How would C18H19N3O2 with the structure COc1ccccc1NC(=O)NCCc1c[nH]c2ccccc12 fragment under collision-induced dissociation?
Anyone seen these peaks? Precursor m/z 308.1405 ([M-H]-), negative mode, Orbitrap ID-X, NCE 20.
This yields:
strong (>30%): 159.092
medium (5-30%): 41.998 122.060 185.071 308.140
weak (<5%): 107.037
